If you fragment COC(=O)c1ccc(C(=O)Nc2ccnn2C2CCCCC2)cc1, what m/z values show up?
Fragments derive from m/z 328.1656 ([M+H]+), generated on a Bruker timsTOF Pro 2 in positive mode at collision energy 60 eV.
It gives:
strong (>30%): 103.018 [C7H3O+] 120.021 [C5H2N3O+] 135.044 [C8H7O2+] 163.039 [C9H7O3+] 228.077 [C12H10N3O2+]
medium (5-30%): 75.023 [C6H3+] 77.039 [C6H5+] 92.026 [C4H2N3+] 107.050 [C7H7O+] 119.013 [C7H3O2+]
weak (<5%): 105.034 [C7H5O+] 110.035 [C4H4N3O+]
CCS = 185.5
